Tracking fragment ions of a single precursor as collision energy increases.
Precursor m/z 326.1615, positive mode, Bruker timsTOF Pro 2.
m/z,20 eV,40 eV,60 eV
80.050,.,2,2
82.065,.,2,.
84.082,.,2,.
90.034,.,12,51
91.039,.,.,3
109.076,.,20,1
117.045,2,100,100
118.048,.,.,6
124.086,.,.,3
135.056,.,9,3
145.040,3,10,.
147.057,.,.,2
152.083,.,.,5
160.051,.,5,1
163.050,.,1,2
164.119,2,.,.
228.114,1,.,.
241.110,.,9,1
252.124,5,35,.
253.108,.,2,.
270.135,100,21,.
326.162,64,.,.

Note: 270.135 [C14H16N5O+] is the top peak at low CE, replaced by 117.045 [C7H5N2+] once the energy is high.
ADDUCT: [M+H]+
FRAGMENTS: 270.135 C14H16N5O+; 252.124 C14H14N5+; 117.045 C7H5N2+; 109.076 C6H9N2+; 90.034 C6H4N+
FORMULA: C17H19N5O2
NAME: 6-[3-(5-ethyl-1,2,4-oxadiazol-3-yl)piperidine-1-carbonyl]-2-methylpyridine-3-carbonitrile
SMILES: C(=O)(c1ccc(C#N)c(C)n1)N1CCCC(c2noc(CC)n2)C1
